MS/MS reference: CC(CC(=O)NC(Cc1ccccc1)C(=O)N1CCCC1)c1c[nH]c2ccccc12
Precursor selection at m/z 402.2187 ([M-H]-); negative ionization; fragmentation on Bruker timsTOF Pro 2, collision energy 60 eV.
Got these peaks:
>30%: 188.072 [C11H10NO2-]; 97.017; 145.066 [C10H9O-]; 142.066 [C10H8N-]
5-30%: 91.055 [C7H7-]; 118.066 [C8H8N-]
<5%: 70.006; 96.009
Collision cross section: 195.5
